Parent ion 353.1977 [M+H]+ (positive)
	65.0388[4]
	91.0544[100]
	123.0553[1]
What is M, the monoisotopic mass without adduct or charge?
352.1899
What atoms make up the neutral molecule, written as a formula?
C20H24N4O2
Give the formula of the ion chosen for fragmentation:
C20H25N4O2+
Key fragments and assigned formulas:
91.0544 C7H7+; 65.0388 C5H5+
Structure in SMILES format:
CCc1c(C(=O)N2CCCC3C(=O)NCC32)cnn1Cc1ccccc1
MS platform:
Bruker timsTOF Pro 2
Collision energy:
60 eV
CCS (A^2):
191.6
